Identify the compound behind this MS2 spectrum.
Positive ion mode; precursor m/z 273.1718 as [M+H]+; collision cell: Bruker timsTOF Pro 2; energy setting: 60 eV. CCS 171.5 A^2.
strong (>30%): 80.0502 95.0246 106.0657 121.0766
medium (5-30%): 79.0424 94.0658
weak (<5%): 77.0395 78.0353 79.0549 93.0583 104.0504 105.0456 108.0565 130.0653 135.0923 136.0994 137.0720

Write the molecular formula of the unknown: C15H20N4O
Structure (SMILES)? CC(c1ccncc1)N(C)C(=O)c1ccn(C(C)C)n1
Library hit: N-methyl-1-(propan-2-yl)-N-[1-(pyridin-4-yl)ethyl]-1H-pyrazole-3-carboxamide
